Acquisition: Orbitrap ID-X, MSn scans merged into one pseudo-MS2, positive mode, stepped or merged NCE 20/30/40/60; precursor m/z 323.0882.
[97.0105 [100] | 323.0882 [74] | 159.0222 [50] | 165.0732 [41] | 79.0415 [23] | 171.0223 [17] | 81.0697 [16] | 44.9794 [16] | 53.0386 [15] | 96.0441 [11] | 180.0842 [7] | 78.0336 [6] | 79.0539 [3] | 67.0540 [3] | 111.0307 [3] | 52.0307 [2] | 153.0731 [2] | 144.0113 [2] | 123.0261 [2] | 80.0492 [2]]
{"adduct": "[M+H]+", "candidate_formulas": "C15H18N2O2S2 (-0.1 ppm), C10H11ClN10O (+1.1 ppm), C13H19ClO7 (-3.1 ppm); 43 CHNOPSFCl formulas within 5 ppm", "formula": "C15H18N2O2S2", "precursor_ion": "C15H19N2O2S2+", "smiles": "O=S(=O)(NCC1(c2ccsc2)CCCC1)c1cccnc1"}
